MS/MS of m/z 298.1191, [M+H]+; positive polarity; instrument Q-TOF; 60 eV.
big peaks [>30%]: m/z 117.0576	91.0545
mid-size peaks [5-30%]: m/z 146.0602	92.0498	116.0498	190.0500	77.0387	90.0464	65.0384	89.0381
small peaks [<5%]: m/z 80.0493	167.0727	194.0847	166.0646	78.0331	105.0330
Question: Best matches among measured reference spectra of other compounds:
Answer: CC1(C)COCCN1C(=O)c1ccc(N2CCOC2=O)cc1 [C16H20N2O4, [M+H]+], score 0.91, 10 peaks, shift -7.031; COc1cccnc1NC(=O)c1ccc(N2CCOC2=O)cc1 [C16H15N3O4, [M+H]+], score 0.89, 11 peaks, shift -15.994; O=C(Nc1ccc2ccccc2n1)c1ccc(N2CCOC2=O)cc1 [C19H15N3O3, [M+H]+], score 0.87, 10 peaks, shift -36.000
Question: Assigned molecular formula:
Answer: C16H15N3O3
Question: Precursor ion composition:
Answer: C16H16N3O3+
Question: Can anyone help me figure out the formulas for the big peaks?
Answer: 146.0602 C9H8NO+; 117.0576 C8H7N+; 92.0498 C6H6N+
Question: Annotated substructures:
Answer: amide, carbamate, benzene ring, pyridine
Question: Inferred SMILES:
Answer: O=C(NCc1cccnc1)c1ccc(N2CCOC2=O)cc1
